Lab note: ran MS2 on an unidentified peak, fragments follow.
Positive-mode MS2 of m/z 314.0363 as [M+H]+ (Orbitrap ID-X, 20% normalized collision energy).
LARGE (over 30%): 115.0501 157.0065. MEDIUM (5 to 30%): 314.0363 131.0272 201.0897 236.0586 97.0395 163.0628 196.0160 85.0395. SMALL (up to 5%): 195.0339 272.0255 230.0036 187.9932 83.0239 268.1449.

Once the [M+H]+ adduct is accounted for, M = 314.0363 - 1.0073 = 313.0290 Da.
Formula: C12H12ClN3O3S, +0.7 ppm, RDBE 8 (one of 41 candidates at 5 ppm).
Identify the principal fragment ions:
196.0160 C9H7ClNO2+, loss of C3H6N2OS
157.0065 C5H5N2O2S+, loss of C7H8ClNO
131.0272 C4H7N2OS+, loss of C8H6ClNO2
85.0395 C3H5N2O+, loss of C9H8ClNO2S
Product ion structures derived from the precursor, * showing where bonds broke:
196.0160 *CC(=O)Nc1ccc(OC)c(Cl)c1
157.0065 *C(=O)CSc1nnc(C)o1
131.0272 *CSc1nnc(C)o1
85.0395 *c1nnc(C)o1
The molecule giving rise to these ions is COc1ccc(NC(=O)CSc2nnc(C)o2)cc1Cl (C12H12ClN3O3S).
